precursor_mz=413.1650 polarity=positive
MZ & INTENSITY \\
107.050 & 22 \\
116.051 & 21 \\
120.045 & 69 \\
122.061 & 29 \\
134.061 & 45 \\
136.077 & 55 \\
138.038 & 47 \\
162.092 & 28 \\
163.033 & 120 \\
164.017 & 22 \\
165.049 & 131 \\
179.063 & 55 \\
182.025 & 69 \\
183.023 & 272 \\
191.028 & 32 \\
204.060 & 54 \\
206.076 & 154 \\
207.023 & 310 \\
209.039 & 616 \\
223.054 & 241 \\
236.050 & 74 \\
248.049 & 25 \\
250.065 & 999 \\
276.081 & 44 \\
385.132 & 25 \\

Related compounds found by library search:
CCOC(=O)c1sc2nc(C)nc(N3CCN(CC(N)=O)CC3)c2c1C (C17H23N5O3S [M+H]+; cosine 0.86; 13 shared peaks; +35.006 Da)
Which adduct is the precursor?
[M+H]+
Which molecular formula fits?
C21H24N4O3S
Formula, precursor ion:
C21H25N4O3S+
Top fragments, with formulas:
206.076 C10H12N3S+; 165.049 C8H9N2S+; 163.033 C8H7N2S+; 136.077 C8H10NO+; 120.045 C7H6NO+
Sum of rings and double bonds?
12
Any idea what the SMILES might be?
CCOC(=O)c1sc2nc(C)nc(N3CCN(c4ccc(O)cc4)CC3)c2c1C
Which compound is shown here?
ethyl 4-[4-(4-hydroxyphenyl)piperazin-1-yl]-2,5-dimethylthieno[2,3-d]pyrimidine-6-carboxylate
MS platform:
Bruker timsTOF Pro 2
Collision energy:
60 eV
Collision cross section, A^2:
206.1
